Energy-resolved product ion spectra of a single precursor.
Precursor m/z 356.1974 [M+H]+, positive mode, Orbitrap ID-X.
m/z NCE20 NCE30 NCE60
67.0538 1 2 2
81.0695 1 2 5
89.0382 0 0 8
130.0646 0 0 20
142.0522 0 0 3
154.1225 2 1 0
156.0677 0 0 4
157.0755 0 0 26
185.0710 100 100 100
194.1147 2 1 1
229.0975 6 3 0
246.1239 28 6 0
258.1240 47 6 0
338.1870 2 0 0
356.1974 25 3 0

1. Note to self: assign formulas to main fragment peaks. 258.1240 C14H16N3O2+, 246.1239 C13H16N3O2+, 185.0710 C11H9N2O+, 157.0755 C10H9N2+, 130.0646 C9H8N+
2. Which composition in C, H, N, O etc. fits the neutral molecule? C20H25N3O3
3. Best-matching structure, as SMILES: c1c(C(=O)N2CCOC3(CCOCC3)CC2)ccc(-n2cccn2)c1C
4. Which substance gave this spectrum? 10-[3-methyl-4-(1H-pyrazol-1-yl)benzoyl]-3,7-dioxa-10-azaspiro[5.6]dodecane
